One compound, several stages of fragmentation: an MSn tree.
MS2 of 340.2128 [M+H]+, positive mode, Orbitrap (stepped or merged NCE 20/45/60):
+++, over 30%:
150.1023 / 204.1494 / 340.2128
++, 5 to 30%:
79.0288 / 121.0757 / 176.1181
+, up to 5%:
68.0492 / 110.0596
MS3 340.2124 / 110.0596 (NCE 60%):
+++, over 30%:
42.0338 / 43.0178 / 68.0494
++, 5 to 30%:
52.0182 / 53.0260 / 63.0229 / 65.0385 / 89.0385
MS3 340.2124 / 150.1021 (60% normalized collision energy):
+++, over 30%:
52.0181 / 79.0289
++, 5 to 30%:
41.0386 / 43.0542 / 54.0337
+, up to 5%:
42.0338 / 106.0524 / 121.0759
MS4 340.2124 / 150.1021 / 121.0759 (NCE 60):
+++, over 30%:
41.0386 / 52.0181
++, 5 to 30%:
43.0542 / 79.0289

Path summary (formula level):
C19H26N5O+, minus C11H14N2O gives C8H12N3+, minus CH3N gives C7H9N2+
Empirical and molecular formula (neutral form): C19H25N5O
Identify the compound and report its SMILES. CC(C)c1nccc(N2CCC(COc3ccc(C4CC4)nn3)C2)n1
Proposed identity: 4-(3-{[(6-cyclopropylpyridazin-3-yl)oxy]methyl}pyrrolidin-1-yl)-2-(propan-2-yl)pyrimidine
